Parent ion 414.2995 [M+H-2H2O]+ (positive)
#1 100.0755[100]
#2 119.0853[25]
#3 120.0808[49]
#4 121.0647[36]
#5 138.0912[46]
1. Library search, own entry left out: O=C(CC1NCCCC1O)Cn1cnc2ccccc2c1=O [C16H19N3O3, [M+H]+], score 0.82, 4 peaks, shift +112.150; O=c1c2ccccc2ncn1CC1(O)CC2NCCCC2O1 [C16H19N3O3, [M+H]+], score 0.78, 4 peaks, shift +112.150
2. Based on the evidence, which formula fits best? C26H43NO5
3. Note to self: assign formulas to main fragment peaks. 138.0912 C8H12NO+, 120.0808 C8H10N+, 100.0755 C5H10NO+
4. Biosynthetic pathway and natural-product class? Terpenoids > Steroids
5. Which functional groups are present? carboxylic acid, amide, alcohol, steroid-type tetracycle
6. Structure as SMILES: C(=O)(CCC(C)C1CCC2C3CCC4CC(O)CCC4(C)C3CC(O)C12C)NCC(=O)O
7. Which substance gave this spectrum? Glycodeoxycholic acid
8. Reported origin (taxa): Streptomyces nigra, Caenorhabditis elegans
9. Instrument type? Orbitrap ID-X
10. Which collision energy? merged NCE 20/30/60
